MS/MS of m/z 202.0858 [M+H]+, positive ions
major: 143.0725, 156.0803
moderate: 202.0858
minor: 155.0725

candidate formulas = C7H12ClN5 (+2.0 ppm), C12H11NO2 (-2.3 ppm), C4H13ClFN5O (-3.7 ppm), C7H11F4NO (+4.2 ppm)
formula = C12H11NO2
fragments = 156.0803 C11H10N+; 143.0725 C10H9N+
smiles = O=C(O)CCc1ccnc2ccccc12
name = 4-quinolinepropanoic acid
instrument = Orbitrap ID-X
collision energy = NCE 45
